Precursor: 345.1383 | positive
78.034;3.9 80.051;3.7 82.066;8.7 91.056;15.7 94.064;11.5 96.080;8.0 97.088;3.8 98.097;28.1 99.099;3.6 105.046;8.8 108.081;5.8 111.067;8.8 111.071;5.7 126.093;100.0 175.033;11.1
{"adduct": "[M+H]+", "formula": "C17H20N4O2S", "precursor_ion": "C17H21N4O2S+", "fragments": "175.033 C9H7N2S+, 126.093 C7H12NO+, 105.046 C6H5N2+, 98.097 C6H12N+, 96.080 C6H10N+, 94.064 C6H8N+, 91.056 C7H7+, 82.066 C5H8N+", "smiles": "O=C(Cc1csc(-c2ccccn2)n1)NC1CC1N1CCOCC1", "name": "rac-N-[(1R,2S)-2-(morpholin-4-yl)cyclopropyl]-2-[2-(pyridin-2-yl)-1,3-thiazol-4-yl]acetamide", "instrument": "Bruker timsTOF Pro 2", "collision_energy": "60 eV", "ccs": "181.4"}
